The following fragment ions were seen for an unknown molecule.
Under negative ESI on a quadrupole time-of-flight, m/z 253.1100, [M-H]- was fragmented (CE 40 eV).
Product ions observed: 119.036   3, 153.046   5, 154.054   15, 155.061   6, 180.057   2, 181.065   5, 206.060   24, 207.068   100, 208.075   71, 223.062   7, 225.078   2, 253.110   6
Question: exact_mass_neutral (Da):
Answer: 254.1168
Question: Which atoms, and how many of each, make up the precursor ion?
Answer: C14H13N4O-
Question: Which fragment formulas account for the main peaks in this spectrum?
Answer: 223.062 C12H7N4O-; 207.068 C12H7N4-; 155.061 C10H7N2-; 154.054 C10H6N2-; 153.046 C10H5N2-
Question: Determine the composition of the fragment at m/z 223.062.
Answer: C12H7N4O-
Question: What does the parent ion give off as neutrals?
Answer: C2H6O (ethanol) to 207.068
Question: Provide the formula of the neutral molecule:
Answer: C14H14N4O
Question: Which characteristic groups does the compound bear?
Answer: aniline nitrogen, nitrile, benzene ring
Question: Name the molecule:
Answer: 6-{[3-(ethoxymethyl)phenyl]amino}pyrazine-2-carbonitrile
Question: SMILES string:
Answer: CCOCc1cccc(Nc2cncc(C#N)n2)c1
